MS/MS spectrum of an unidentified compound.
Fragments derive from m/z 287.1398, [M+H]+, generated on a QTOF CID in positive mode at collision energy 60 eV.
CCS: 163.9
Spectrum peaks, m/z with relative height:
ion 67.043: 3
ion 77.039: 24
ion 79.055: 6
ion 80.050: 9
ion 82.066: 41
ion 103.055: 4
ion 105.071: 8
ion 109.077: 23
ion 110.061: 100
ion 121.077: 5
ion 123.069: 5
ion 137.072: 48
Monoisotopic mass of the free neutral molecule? 286.1317. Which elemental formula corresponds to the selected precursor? C16H19N2O3+. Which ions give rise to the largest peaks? 137.072 C7H9N2O+, 109.077 C6H9N2+, 77.039 C6H5+. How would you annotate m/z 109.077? C6H9N2+. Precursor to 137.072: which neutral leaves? C9H10O2. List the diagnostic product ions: 77.039 = phenyl. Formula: C16H18N2O3. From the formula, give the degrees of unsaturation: 9. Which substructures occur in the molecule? alcohol; benzene ring; pyrimidine. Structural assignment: O=c1c2c(ncn1CC(O)COc1ccccc1)CCC2. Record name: 3-(2-hydroxy-3-phenoxypropyl)-3H,4H,5H,6H,7H-cyclopenta[d]pyrimidin-4-one.
